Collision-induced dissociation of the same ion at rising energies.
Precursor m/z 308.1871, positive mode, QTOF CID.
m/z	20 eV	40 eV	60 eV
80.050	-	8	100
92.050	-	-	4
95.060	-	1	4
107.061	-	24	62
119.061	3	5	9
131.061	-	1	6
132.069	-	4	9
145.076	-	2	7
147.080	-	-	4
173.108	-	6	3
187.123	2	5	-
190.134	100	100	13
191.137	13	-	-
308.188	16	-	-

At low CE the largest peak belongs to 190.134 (C11H16N3+); by high CE, 80.050 (C5H6N+) is largest.
adduct: [M+H]+
fragments: 190.134 C11H16N3+, 107.061 C6H7N2+, 80.050 C5H6N+
formula: C18H21N5
smiles: Nc1cc(CN2CCCCC2c2nc3ccccc3[nH]2)ccn1
